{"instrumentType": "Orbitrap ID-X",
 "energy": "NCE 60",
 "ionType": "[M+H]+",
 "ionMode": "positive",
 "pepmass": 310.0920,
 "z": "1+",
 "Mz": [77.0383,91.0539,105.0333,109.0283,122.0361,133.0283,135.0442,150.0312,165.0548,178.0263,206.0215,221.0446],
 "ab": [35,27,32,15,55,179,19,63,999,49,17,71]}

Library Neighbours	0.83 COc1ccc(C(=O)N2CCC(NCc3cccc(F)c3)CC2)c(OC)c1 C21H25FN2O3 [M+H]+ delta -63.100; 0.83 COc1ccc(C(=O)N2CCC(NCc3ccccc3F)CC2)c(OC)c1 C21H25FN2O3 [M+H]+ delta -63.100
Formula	C14H15NO7
Precursor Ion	C14H16NO7+
Diagnostic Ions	77.0383 = phenyl
Class	Organoheterocyclic compounds > Benzopyrans > 1-benzopyrans
Smiles	CC(Nc1oc2cc(C)c(O)c(OC)c2c(=O)c1O)C(=O)O
